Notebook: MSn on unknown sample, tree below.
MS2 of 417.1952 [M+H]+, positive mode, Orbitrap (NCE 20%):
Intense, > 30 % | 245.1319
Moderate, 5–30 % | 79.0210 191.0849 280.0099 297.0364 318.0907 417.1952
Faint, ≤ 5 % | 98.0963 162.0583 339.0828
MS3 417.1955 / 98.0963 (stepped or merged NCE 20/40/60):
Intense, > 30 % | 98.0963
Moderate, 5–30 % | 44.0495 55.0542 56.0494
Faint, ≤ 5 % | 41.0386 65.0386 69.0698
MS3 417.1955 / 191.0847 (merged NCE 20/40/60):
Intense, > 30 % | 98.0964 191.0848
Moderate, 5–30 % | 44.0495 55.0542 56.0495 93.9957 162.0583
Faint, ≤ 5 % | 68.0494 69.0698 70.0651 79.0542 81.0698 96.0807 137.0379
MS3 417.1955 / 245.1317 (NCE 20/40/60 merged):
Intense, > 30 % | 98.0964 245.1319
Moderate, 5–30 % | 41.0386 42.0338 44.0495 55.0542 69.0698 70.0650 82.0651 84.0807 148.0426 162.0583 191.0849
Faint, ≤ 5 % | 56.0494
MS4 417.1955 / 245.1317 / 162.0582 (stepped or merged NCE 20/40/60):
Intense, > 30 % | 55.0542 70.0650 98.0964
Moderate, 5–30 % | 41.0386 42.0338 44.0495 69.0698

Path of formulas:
C21H29N4O3S+, minus C15H17N3O3S gives C6H12N+
C21H29N4O3S+, minus C14H14N2O gives C7H15N2O2S+
C21H29N4O3S+, minus C10H8N2O gives C11H21N2O2S+, minus C5H9N gives C6H12NO2S+
Formula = C21H28N4O3S
Smiles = O=S(=O)(N1CCCCCC1)N1CCC(COc2ccc(-c3ccccc3)nn2)C1
